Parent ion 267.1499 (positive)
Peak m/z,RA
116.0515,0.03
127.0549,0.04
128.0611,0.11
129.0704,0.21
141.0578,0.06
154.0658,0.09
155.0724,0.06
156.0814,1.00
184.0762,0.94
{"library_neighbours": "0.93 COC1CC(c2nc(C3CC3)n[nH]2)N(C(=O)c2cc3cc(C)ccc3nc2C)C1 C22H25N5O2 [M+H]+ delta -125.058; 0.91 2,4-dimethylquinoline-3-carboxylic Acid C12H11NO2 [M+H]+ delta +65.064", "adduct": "[M+H]+", "formula": "C17H18N2O", "fragments": "184.0762 C12H10NO+, 156.0814 C11H10N+, 155.0724 C11H9N+, 154.0658 C11H8N+, 141.0578 C10H7N+, 127.0549 C10H7+", "smiles": "C#CC(C)N(C)C(=O)c1cc(C)cc2c(C)ccnc12", "name": "N-(but-3-yn-2-yl)-N,4,6-trimethylquinoline-8-carboxamide", "instrument": "Bruker timsTOF Pro 2", "collision_energy": "40 eV", "ccs": "164.6"}
